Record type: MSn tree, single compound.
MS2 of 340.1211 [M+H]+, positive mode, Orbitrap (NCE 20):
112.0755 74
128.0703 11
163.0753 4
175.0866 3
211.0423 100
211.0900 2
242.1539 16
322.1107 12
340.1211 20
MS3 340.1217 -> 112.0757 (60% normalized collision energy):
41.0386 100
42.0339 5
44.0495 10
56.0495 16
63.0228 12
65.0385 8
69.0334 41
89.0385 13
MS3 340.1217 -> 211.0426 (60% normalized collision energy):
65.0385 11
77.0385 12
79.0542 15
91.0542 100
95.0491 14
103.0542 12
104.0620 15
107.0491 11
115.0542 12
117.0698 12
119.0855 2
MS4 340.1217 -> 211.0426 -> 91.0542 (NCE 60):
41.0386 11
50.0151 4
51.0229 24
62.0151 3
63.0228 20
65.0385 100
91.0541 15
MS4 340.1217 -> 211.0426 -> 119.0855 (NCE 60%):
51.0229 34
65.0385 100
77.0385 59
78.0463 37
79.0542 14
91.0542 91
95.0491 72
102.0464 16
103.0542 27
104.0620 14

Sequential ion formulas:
C16H22NO5S+ -(C10H12O4S)-> C6H10NO+
C16H22NO5S+ -(C6H11NO2)-> C10H11O3S+ -(C3H4O3S)-> C7H7+
C16H22NO5S+ -(C6H11NO2)-> C10H11O3S+ -(CO3S)-> C9H11+
Formula: C16H21NO5S
Smiles: CC1C(C(=O)O)CCN1S(=O)(=O)c1ccc2c(c1)CC(C)(C)O2
